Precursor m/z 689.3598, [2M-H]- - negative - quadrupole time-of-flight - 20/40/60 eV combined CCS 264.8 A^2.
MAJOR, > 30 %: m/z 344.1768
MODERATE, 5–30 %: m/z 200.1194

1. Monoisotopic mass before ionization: 345.1841
2. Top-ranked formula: C22H23N3O
3. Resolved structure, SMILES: c1(C2CCN(C(=O)C3CC3c3ccccc3)CC2)nc2ccccc2[nH]1
4. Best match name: 2-[1-(2-phenylcyclopropanecarbonyl)piperidin-4-yl]-1H-1,3-benzodiazole
